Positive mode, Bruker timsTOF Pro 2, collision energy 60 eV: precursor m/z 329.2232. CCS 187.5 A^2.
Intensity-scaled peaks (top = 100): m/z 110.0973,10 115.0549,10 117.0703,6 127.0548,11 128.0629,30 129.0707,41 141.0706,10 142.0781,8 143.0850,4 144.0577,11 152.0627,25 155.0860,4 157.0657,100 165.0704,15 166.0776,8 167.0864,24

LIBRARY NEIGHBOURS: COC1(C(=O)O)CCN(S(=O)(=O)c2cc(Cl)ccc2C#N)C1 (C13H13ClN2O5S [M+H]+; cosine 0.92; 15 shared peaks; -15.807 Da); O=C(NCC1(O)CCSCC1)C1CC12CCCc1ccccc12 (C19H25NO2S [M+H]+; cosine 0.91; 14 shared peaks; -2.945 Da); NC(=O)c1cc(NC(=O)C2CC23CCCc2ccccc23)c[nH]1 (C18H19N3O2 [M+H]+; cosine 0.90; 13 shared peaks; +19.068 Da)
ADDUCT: [M+H]+
NEUTRAL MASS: 328.2151
FORMULA: C20H28N2O2
FRAGMENTS: 167.0864 C13H11+; 165.0704 C13H9+; 157.0657 C11H9O+; 152.0627 C12H8+; 144.0577 C10H8O+; 129.0707 C10H9+; 128.0629 C10H8+; 127.0548 C10H7+
SMILES: CN1CCC(O)(CNC(=O)C2CC23CCCc2ccccc23)CC1
